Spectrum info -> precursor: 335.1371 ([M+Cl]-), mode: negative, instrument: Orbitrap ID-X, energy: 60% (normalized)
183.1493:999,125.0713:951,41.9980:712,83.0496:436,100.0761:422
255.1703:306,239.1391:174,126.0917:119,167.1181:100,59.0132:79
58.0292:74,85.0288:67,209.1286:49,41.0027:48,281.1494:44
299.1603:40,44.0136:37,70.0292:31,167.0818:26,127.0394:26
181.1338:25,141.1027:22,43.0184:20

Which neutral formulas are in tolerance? C9H25ClN6O3 (+0.1 ppm), C17H29ClS (-0.5 ppm), C14H24N2O5 (-2.7 ppm), C10H20F4N6 (-2.9 ppm), C13H27F2O3P (+3.7 ppm); 10 CHNOPSFCl formulas within 5 ppm. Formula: C14H24N2O5. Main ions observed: 183.1493 C10H19N2O-, 125.0713 C6H9N2O-, 100.0761 C5H10NO-, 83.0496 C5H7O-, 41.9980 CNO-. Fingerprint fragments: 59.0132 = acetate or sugar cross-ring ion; 41.9980 = cyanate. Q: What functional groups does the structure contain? carboxylic acid, amide, carbamate, piperidine. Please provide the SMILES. CCOC(=O)N1CCC(NC(=O)CC(C)CC(=O)O)CC1. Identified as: 5-{[1-(ethoxycarbonyl)piperidin-4-yl]amino}-3-methyl-5-oxopentanoic acid.
